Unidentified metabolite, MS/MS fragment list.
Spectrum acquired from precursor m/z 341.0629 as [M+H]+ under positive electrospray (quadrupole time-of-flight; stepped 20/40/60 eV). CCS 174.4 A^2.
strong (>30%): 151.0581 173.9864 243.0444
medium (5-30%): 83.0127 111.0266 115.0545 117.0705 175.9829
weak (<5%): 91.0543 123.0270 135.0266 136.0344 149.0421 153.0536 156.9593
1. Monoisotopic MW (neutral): 340.0551
2. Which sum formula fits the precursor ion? C14H17N2O4S2+
3. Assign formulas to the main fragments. 243.0444 C9H11N2O4S+; 173.9864 C5H4NO4S+; 156.9593 C5HO4S+; 151.0581 C9H11S+; 136.0344 C8H8S+; 135.0266 C8H7S+; 111.0266 C6H7S+
4. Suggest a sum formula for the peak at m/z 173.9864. C5H4NO4S+
5. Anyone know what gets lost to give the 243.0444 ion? C5H6S
6. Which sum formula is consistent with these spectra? C14H16N2O4S2
7. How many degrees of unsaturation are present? 8
8. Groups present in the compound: amide; sulfonamide; pyrrolidine; furan; thiophene
9. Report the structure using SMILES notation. Cc1ccc(C2CCCN2C(=O)c2coc(S(N)(=O)=O)c2)s1
